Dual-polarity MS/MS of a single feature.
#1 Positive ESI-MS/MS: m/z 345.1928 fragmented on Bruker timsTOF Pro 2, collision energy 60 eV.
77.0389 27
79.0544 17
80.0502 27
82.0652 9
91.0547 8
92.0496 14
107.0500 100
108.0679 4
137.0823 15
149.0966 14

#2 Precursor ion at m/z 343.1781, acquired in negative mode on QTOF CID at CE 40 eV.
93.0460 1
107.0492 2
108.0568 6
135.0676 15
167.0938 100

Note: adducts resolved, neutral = 344.1855 from 345.1928 as [M+H]+, 344.1854 from 343.1781 as [M-H]-.
Question: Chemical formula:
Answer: C18H24N4O3
Question: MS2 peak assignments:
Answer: from the [M-H]- precursor, 167.0938 C7H11N4O-; 135.0676 C6H7N4-; 108.0568 C5H6N3-
Question: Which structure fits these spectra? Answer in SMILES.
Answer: C1C(OC)C(c2c[nH]nn2)CN1C(=O)Cc1cccc(OCCC)c1
